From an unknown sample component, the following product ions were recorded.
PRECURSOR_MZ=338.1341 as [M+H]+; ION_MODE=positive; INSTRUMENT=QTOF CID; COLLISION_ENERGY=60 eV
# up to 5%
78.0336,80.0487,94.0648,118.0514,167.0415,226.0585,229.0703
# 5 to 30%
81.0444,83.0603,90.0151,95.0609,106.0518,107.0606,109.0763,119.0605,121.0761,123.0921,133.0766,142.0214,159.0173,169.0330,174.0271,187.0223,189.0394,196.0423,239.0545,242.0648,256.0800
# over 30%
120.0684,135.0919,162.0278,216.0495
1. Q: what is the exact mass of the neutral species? 337.1263
2. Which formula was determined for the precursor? C14H15F3N7+
3. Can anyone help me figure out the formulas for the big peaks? 256.0800 C10H9F3N5+, 216.0495 C7H5F3N5+, 135.0919 C8H11N2+, 133.0766 C8H9N2+, 123.0921 C7H11N2+, 121.0761 C7H9N2+, 109.0763 C6H9N2+, 107.0606 C6H7N2+
4. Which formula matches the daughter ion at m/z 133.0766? C8H9N2+
5. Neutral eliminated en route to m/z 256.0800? C4H6N2
6. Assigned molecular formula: C14H14F3N7
7. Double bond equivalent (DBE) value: 10
8. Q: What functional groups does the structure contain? aniline nitrogen; pyrrolidine; imidazole; pyrimidine; trifluoromethyl
9. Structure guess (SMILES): Cn1ccnc1C1CCN(c2cc(C(F)(F)F)nc3ncnn23)C1
